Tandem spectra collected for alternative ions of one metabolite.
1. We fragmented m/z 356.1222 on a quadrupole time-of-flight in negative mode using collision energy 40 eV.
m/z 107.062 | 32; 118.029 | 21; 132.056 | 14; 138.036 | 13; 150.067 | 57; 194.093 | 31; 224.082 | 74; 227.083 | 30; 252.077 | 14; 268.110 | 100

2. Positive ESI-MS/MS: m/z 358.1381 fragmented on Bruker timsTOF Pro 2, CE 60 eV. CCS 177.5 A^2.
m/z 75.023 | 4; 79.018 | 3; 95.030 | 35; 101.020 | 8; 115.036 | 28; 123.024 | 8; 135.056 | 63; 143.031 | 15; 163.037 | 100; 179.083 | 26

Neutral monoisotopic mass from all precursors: 357.1295 from 356.1222 as [M-H]-, 357.1308 from 358.1381 as [M+H]+.
1. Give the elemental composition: C16H18F3N3O3
2. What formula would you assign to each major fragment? from the [M-H]- precursor, 227.083 C13H11N2O2-; 224.082 C13H10N3O-; 194.093 C9H12N3O2-; 150.067 C7H8N3O-; 107.062 C6H7N2-
3. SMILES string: Cc1occ(C(F)(F)F)c1CNC(=O)c1n[nH]c2c1CC(C)OC2C
